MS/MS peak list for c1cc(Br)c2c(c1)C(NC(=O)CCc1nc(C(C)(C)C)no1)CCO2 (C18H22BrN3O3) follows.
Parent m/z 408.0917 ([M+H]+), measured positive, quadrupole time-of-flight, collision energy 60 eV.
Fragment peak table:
LOW, ≤ 5 %:
103.054 [C8H7+]
MID, 5–30 %:
104.062 [C8H8+] 210.976 [C9H8BrO+]
HIGH, > 30 %:
132.057 [C7H6N3+] 131.050 [C9H7O+]
Collision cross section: 197.3
